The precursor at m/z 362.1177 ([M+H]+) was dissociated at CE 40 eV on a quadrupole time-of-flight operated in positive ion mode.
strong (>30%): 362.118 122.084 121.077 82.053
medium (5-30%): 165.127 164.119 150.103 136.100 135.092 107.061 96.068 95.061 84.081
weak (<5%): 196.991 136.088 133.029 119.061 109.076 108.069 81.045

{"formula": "C17H19N3O4S", "smiles": "CN(CC1CCc2nccn2C1)S(=O)(=O)c1ccc2c(c1)C(=O)OC2"}
